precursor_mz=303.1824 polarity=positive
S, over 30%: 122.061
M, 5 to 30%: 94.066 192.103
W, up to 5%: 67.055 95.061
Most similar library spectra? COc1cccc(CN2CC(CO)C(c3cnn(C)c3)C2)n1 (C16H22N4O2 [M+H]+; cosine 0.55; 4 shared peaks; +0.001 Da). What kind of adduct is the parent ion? [M+H]+. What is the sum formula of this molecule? C16H22N4O2. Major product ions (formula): 192.103 C11H14NO2+; 122.061 C7H8NO+; 94.066 C6H8N+. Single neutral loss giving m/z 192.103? C5H9N3. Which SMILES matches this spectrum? Cc1c(C(=O)NCc2nccn2C)cc(C)n1C1CCOC1. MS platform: Bruker timsTOF Pro 2. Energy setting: 60 eV. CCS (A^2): 178.7.
